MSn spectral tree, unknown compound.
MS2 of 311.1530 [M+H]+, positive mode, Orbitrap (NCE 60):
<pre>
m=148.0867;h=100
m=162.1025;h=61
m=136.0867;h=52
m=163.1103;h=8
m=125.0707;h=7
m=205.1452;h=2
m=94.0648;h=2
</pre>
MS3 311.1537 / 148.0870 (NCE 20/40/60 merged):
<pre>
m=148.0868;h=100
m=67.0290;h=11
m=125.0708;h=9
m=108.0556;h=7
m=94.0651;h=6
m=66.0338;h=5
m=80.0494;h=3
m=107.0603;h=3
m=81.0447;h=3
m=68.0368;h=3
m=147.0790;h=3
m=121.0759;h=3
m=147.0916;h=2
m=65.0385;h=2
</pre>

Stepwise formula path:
C14H23N4O2S+, minus C6H13NO2S gives C8H10N3+
{"formula": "C14H22N4O2S", "smiles": "Cc1cc(C)nc(N2CC(CN(C)S(=O)(=O)C3CC3)C2)n1", "name": "N-{[1-(4,6-dimethylpyrimidin-2-yl)azetidin-3-yl]methyl}-N-methylcyclopropanesulfonamide"}
